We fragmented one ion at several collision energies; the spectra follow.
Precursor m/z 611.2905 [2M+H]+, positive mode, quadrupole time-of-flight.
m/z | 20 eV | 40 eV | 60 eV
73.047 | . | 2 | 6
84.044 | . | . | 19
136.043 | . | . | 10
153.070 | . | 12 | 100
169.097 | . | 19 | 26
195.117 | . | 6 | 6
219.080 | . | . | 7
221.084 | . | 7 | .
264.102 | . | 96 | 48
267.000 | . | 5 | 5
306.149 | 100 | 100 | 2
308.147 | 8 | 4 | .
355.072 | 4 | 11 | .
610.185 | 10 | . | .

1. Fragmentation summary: 169.097 C8H13N2O2+; 84.044 C4H6NO+
2. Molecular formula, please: C12H23N3O4S
3. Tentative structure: CC(C)N(CCCNC(=O)C1CCC(=O)N1)S(C)(=O)=O
